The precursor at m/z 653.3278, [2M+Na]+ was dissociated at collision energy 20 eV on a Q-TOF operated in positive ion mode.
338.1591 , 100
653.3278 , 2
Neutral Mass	315.1695
Formula	C16H21N5O2
Fragments	338.1591 C16H21N5NaO2+
